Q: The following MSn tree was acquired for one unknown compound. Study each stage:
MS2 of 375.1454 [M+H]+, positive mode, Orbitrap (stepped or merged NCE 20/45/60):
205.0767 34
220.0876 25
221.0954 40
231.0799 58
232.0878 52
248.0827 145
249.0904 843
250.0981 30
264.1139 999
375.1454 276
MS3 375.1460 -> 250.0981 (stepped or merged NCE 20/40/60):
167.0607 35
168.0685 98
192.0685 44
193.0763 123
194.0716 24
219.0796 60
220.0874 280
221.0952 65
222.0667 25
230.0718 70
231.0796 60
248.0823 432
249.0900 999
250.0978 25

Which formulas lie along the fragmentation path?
C21H19N4O3+ -(C6H7NO2)-> C15H12N3O+
1. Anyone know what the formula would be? C21H18N4O3
2. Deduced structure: COc1ccc2c(n1)c(CCNC(=O)c1ccco1)c1n2Cc2cccnc2-1
3. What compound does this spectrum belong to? nmdpef
